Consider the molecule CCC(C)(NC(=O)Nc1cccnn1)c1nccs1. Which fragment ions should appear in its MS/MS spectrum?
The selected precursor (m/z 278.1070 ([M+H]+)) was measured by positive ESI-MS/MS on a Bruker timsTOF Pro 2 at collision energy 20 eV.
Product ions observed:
m_z = [140.053, 122.035, 157.080, 183.059, 96.056, 139.062]
h = [999, 608, 155, 52, 52, 39]
